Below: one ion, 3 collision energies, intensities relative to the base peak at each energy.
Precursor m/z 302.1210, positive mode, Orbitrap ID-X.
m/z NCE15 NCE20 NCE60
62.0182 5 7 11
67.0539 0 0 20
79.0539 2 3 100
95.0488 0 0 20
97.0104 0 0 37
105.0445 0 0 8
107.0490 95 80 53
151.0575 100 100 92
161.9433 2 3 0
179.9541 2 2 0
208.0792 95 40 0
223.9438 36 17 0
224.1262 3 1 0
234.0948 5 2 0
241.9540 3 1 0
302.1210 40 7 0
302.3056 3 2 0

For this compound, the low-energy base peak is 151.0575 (C9H11S+) and the high-energy base peak is 79.0539 (C6H7+).
Adduct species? [M+H-H2O]+. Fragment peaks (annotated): 208.0792 C11H14NOS+, 151.0575 C9H11S+, 107.0490 C7H7O+, 97.0104 C5H5S+, 95.0488 C6H7O+, 79.0539 C6H7+, 67.0539 C5H7+. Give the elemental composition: C17H21NO3S. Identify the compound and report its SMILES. O=C(NCCC(O)c1ccco1)C1(c2cccs2)CCCC1.
